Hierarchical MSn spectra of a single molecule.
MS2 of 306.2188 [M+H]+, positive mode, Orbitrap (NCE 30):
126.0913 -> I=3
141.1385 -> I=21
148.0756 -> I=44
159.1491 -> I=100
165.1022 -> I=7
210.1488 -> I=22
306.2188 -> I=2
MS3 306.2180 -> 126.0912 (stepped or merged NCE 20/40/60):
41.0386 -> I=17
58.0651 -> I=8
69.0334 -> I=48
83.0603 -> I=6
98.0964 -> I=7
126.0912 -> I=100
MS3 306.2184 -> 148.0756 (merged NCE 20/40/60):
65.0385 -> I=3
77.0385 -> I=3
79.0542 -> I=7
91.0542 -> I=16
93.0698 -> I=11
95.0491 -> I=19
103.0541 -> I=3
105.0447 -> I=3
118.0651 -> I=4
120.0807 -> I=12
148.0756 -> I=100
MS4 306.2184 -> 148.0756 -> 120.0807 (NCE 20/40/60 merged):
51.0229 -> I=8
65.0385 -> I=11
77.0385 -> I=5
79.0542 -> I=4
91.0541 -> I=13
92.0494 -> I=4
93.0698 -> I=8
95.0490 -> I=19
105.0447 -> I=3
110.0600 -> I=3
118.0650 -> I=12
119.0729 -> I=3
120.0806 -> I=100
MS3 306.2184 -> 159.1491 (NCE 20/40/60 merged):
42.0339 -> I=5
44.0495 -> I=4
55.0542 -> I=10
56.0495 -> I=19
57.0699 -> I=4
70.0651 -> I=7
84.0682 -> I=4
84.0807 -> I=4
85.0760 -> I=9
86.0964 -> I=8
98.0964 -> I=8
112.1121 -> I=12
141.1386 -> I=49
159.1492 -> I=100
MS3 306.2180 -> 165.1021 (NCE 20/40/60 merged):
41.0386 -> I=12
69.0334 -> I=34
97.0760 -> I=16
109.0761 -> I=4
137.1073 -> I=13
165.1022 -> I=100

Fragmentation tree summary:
C17H28N3O2+ -(C10H16N2O)-> C7H12NO+
C17H28N3O2+ -(C8H18N2O)-> C9H10NO+ -(CO)-> C8H10N+
C17H28N3O2+ -(C9H9NO)-> C8H19N2O+
C17H28N3O2+ -(C8H15NO)-> C9H13N2O+
{"formula": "C17H27N3O2", "smiles": "CC(C)(O)CN1CCN(C(=O)c2cc3c([nH]2)CCCC3)CC1"}
